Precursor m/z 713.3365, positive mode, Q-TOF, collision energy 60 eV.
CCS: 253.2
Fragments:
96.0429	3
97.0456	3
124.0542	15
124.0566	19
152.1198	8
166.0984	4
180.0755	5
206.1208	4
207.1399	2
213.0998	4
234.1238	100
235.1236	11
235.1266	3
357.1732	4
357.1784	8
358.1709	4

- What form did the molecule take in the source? [2M+H]+
- Mass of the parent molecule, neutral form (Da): 356.1649
- Best-fit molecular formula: C19H21FN4O2
- Major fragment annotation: 234.1238 C12H16N3O2+, 124.0542 C7H7FN+
- Tentative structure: O=C(C1CC(=O)N(c2ccccc2F)C1)N1CCC(c2ccn[nH]2)CC1
